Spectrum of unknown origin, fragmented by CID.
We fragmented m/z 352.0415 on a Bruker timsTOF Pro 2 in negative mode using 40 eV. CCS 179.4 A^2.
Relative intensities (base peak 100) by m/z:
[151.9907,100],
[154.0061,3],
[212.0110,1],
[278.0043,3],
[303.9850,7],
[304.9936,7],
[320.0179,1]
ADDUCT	[M-H]-
FORMULA	C16H16ClNO4S
SMILES	COC(=O)C(NC(=O)Cc1ccsc1)c1ccc(OC)c(Cl)c1
NAME	methyl 2-(3-chloro-4-methoxyphenyl)-2-[2-(thiophen-3-yl)acetamido]acetate
